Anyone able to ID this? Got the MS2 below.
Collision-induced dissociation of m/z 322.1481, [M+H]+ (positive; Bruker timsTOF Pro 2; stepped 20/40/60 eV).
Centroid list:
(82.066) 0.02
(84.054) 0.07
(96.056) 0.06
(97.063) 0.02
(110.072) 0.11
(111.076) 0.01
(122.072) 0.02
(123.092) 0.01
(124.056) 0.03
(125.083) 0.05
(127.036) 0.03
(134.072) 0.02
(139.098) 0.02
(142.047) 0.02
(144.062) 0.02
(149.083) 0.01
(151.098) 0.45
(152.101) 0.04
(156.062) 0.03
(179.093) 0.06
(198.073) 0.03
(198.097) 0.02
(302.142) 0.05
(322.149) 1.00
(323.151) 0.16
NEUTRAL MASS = 321.1401
PRECURSOR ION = C15H18F2N5O+
FORMULA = C15H17F2N5O
SMILES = Cc1nnc2n1CC(C(=O)Nc1ccc(C(F)F)cc1)N(C)C2
